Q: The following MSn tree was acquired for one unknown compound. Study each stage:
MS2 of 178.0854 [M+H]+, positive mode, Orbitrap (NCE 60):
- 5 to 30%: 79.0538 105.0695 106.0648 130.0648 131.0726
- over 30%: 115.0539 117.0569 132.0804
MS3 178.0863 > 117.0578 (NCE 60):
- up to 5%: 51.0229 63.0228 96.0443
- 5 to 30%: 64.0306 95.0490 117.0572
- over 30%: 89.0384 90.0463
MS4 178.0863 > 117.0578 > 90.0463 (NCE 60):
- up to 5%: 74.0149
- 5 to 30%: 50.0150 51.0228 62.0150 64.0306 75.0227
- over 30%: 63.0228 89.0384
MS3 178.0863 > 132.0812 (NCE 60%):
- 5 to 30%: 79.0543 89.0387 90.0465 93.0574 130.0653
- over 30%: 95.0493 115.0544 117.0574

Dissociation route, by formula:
C10H12NO2+ -(C2H5O2)-> C8H7N+ -(CHN)-> C7H6+
C10H12NO2+ -(CH2O2)-> C9H10N+
1. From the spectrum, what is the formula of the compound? C10H11NO2
2. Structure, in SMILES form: O=C(O)C1CCNc2ccccc21
